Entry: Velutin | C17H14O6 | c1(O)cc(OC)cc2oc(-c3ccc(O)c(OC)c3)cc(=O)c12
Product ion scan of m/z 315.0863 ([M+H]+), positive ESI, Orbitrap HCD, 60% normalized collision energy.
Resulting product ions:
300.0629 / 32 C16H12O6+ | 299.0550 / 999 C16H11O6+
297.0393 / 48 | 271.0601 / 279 C15H11O5+
270.0524 / 56 C15H10O5+ | 254.0572 / 145 C15H10O4+
253.0493 / 33 C15H9O4+ | 242.0572 / 108 C14H10O4+
153.0178 / 28 C7H5O4+
